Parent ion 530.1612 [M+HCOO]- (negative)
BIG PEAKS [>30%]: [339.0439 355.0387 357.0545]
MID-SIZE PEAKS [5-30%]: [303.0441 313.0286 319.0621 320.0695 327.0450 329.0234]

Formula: C24H25ClFN5O3
Class: Organoheterocyclic compounds > Diazanaphthalenes > Benzodiazines
Name: Canertinib
Smiles: C=CC(=O)Nc1cc2c(Nc3ccc(F)c(Cl)c3)ncnc2cc1OCCCN1CCOCC1
Instrument: Orbitrap ID-X
Collision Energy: NCE 60
